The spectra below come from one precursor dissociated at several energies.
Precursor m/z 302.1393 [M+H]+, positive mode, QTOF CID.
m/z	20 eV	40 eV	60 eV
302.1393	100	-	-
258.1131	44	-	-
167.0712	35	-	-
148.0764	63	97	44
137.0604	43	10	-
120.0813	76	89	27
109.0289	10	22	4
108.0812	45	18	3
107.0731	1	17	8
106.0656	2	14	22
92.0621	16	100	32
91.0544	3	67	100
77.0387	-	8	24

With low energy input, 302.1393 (C17H20NO4+) is the prominent product ion; with high energy input, 91.0544 (C7H7+) is.
Fragments	258.1131 C15H16NO3+, 167.0712 C9H11O3+, 148.0764 C9H10NO+, 137.0604 C8H9O2+, 120.0813 C8H10N+, 109.0289 C6H5O2+, 108.0812 C7H10N+, 107.0731 C7H9N+
Formula	C17H19NO4
Smiles	CN(C(=O)COc1ccccc1OCCO)c1ccccc1
